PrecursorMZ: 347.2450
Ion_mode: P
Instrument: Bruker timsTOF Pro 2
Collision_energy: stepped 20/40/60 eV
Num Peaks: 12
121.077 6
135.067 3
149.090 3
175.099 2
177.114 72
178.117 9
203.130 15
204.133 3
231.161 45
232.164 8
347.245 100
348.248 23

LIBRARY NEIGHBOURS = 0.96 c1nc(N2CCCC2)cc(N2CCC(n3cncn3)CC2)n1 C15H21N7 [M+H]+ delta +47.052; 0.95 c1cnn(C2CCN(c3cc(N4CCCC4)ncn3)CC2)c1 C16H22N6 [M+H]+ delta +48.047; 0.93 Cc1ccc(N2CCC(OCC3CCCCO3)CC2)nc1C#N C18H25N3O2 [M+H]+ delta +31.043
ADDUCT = [M+H]+
CANDIDATE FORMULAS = C12H30N10S (+0.5 ppm), C19H30N4O2 (+2.4 ppm), C19H38OS2 (+3.8 ppm), C16H34N4O2S (-7.3 ppm); 16 CHNOPSFCl formulas within 10 ppm
FORMULA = C19H30N4O2
SMILES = c1nc(N2CCCC2)cc(N2CCC(OCC3CCCCO3)CC2)n1
